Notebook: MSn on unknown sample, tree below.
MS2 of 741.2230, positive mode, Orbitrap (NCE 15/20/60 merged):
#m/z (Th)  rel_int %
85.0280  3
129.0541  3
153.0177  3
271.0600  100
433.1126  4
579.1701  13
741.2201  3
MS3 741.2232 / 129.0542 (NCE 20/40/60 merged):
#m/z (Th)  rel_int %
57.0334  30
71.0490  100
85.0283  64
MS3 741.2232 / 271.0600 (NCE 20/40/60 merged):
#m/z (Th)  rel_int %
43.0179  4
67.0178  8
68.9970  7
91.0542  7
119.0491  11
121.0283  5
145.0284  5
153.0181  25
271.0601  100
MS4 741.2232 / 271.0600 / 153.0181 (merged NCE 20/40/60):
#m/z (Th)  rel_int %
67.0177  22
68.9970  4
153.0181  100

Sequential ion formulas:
C33H41O19+, minus C27H32O16 gives C6H9O3+
C33H41O19+, minus C18H30O14 gives C15H11O5+, minus C8H6O gives C7H5O4+
- Which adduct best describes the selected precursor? [M+H]+
- Proposed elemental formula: C33H40O19
- Structure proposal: CC1OC(OC2C(Oc3cc(O)c4c(=O)cc(-c5ccc(O)cc5)oc4c3)OC(COC3OC(CO)C(O)C(O)C3O)C(O)C2O)C(O)C(O)C1O
